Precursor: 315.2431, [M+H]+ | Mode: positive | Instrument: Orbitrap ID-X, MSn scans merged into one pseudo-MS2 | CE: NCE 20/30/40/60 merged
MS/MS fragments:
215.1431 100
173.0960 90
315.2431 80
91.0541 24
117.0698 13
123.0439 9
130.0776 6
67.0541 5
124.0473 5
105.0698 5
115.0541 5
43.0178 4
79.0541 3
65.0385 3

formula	C20H30N2O
groups	ketone, tertiary amine, benzene ring, piperazine
smiles	c1(C2CCCC2)ccc(C(=O)CCCN2CCN(C)CC2)cc1
name	1-(4-cyclopentylphenyl)-4-(4-methyl-1-piperazinyl)-1-butanone
